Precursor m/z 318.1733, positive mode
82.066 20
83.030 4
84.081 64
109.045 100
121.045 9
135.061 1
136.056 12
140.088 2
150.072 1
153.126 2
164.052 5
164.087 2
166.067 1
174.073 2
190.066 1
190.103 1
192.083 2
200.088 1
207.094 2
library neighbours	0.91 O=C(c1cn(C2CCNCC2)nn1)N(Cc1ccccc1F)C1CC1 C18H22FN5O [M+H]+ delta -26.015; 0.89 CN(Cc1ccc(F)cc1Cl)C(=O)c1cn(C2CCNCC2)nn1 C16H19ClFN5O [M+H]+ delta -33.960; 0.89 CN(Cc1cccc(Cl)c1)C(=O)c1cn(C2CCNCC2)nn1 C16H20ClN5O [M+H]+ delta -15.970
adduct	[M+H]+
candidate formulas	C16H20FN5O (+2.6 ppm), C15H25ClFN3O (-3.1 ppm), C19H19N5 (+6.2 ppm), C11H23N7O2S (+8.3 ppm), C10H25ClFN5O3 (+9.5 ppm); 22 CHNOPSFCl formulas within 10 ppm
formula	C16H20FN5O
groups	amide, secondary amine, benzene ring, piperidine, aryl fluoride
name	N-[(2-fluorophenyl)methyl]-N-methyl-1-(piperidin-4-yl)-1H-1,2,3-triazole-4-carboxamide
smiles	CN(Cc1ccccc1F)C(=O)c1cn(C2CCNCC2)nn1
instrument	Bruker timsTOF Pro 2
collision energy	40 eV
ccs	175.5
